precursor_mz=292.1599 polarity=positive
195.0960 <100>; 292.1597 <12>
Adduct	[M+H]+
Neutral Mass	291.1518
Formula	C14H21N5S
Fragments	195.0960 C10H15N2S+
Smiles	n1c(C)nc(C)n1CC1CCCCN1Cc1cscn1
Instrument	Bruker timsTOF Pro 2
Collision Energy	20 eV
Ccs	165.5
